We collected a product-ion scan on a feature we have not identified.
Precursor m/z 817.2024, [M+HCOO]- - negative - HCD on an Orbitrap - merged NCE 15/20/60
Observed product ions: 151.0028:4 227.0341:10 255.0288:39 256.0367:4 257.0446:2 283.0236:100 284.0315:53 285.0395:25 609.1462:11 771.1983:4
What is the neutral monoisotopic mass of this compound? 772.2062. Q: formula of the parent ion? C34H41O23-. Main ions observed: 609.1462 C27H29O16-; 285.0395 C15H9O6-; 284.0315 C15H8O6-; 283.0236 C15H7O6-; 255.0288 C14H7O5-. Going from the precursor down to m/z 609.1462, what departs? C7H12O7. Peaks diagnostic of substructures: 151.0028 = flavonoid A-ring RDA ion (1,3A-). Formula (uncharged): C33H40O21. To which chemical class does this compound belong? Flavonoids. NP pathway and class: Shikimates and Phenylpropanoids / Flavonoids / Flavonols. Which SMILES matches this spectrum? C1(O)C(O)C(CO)OC(Oc2cc(O)c3c(=O)c(OC4OC(CO)C(O)C(O)C4OC4OC(CO)C(O)C(O)C4O)c(-c4ccc(O)cc4)oc3c2)C1O. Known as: Kaempferol 3-sophoroside-7-glucoside. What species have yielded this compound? Equisetum ramosissimum, Crocus sativus, Brassica napus and others.
